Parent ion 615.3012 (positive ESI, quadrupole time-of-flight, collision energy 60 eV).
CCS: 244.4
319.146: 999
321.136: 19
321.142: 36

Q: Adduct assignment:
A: [2M+Na]+
Q: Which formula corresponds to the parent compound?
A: C15H24N2O2S
